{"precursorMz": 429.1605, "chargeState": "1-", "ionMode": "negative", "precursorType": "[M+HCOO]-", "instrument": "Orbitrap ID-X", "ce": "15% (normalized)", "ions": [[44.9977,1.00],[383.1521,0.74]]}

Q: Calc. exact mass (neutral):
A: 384.1620
Q: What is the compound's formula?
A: C20H24N4O2S
Q: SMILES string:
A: O=C(NC1CC1)c1ccc(C(=O)N2CCN(c3nc(C)cs3)C(C)C2)cc1
